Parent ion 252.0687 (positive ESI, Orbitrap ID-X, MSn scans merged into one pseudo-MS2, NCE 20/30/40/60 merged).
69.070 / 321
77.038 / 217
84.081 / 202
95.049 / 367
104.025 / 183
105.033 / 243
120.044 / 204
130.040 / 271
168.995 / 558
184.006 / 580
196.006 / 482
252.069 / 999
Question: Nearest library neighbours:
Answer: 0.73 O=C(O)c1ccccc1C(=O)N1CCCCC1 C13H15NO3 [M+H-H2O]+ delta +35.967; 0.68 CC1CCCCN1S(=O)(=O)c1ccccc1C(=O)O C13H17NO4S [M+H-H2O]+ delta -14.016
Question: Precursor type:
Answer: [M+H-H2O]+
Question: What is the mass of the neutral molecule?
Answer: 269.0722
Question: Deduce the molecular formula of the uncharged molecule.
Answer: C12H15NO4S
Question: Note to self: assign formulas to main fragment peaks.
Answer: 196.006 C8H6NO3S+; 184.006 C7H6NO3S+; 168.995 C7H5O3S+
Question: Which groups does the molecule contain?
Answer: carboxylic acid, sulfonamide, benzene ring, piperidine
Question: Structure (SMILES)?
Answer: S(=O)(=O)(c1ccccc1C(=O)O)N1CCCCC1
